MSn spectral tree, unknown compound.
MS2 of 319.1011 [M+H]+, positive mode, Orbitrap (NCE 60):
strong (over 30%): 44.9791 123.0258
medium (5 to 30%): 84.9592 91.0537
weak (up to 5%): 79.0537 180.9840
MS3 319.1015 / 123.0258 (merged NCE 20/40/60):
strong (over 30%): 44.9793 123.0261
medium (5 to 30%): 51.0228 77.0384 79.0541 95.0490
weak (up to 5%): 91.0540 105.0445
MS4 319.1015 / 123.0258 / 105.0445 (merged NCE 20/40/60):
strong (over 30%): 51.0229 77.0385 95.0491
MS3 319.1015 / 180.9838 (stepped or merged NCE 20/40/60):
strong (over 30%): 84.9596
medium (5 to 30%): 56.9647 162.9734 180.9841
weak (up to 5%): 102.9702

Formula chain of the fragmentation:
C18H15N4S+, minus C11H8N4 gives C7H7S+
Elemental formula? C18H14N4S
Deduced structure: c1ccccc1-c1nnc2ccc(SCc3ccccc3)nn12
